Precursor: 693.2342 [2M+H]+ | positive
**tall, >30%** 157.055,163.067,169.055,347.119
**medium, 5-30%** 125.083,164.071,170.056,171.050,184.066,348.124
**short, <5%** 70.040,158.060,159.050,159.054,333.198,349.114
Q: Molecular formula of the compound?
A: C14H15FN8S
Q: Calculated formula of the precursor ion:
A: C28H31F2N16S2+
Q: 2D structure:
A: Cc1ccc(F)c(-n2nnnc2CSc2nnc(N)n2C2CC2)c1
Q: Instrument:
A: Bruker timsTOF Pro 2
Q: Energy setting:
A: 40 eV
Q: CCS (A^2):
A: 245.7
